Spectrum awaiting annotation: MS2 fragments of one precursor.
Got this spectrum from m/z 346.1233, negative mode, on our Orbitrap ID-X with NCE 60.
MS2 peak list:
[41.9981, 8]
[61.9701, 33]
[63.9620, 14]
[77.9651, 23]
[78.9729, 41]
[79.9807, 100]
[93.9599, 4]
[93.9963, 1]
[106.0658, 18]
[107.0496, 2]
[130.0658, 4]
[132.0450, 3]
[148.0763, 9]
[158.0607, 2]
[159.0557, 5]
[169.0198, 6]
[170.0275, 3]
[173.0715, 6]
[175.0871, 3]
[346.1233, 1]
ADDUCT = [M-H]-
FORMULA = C17H21N3O3S
SMILES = Cc1c(C(=O)N2CCCC2c2cccn2C)cccc1S(N)(=O)=O
